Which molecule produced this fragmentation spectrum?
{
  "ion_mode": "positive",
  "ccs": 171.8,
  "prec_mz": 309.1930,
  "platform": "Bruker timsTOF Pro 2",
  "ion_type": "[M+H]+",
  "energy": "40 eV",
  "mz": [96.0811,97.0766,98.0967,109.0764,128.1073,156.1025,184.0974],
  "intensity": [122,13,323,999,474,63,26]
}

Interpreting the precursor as [M+H]+ gives M = 309.1930 - 1.0073, i.e. 308.1857 Da.
For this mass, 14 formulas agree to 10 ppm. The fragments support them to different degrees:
C15H24N4O3 +2.9 ppm, 100%
C9H25N8O2P +6.2 ppm, 100%
C10H22F2N8O -8.9 ppm, 99%
Parsimony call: C15H24N4O3 (+2.9 ppm, RDBE 6) beats C9H25N8O2P, which covers the fragments equally but needs more heteroatom kinds.
Explained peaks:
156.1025 C8H14NO2+, loss of C7H11N3O
128.1073 C7H14NO+, loss of C8H11N3O2
109.0764 C6H9N2+, loss of C9H16N2O3
98.0967 C6H12N+, loss of C9H13N3O3
96.0811 C6H10N+, loss of C9H15N3O3
It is N-[(1,3-dimethyl-1H-pyrazol-5-yl)methyl]-2-(3-methoxy-2-oxoazepan-1-yl)acetamide, C15H24N4O3; SMILES string COC1CCCCN(CC(=O)NCc2cc(C)nn2C)C1=O.
